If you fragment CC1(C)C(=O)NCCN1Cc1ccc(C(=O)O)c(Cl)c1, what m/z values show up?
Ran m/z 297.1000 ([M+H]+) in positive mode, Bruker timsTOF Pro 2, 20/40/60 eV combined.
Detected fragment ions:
Peak m/z;Rel. Int.;Ion
77.040;4.7;C6H5+
105.034;3.7;C7H5O+
112.077;3.4;C6H10NO+
141.011;46.3;C7H6ClO+
169.006;42.4;C8H6ClO2+
212.048;2.3;C10H11ClNO2+
226.064;29.3;C11H13ClNO2+
269.107;100.0;C13H18ClN2O2+
297.100;12.5;C14H18ClN2O3+
